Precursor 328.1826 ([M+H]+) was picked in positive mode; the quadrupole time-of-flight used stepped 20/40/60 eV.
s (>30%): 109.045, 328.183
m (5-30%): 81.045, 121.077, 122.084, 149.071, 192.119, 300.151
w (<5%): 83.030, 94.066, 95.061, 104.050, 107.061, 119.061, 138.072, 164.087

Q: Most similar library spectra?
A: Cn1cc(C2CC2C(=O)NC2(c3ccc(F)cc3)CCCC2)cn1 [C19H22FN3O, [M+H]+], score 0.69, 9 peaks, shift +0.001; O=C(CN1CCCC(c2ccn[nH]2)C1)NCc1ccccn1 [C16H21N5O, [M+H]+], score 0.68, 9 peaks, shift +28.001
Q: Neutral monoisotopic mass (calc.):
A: 327.1747
Q: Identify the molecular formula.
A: C19H22FN3O
Q: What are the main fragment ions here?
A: 300.151 C17H19FN3O+; 192.119 C12H15FN+; 149.071 C8H9N2O+; 122.084 C7H10N2+; 121.077 C7H9N2+; 109.045 C7H6F+; 81.045 C4H5N2+
Q: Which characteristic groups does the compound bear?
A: amide; benzene ring; imidazole; aryl fluoride
Q: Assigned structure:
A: O=C(C1CCc2cncn2C1)N(Cc1ccccc1F)C1CCC1
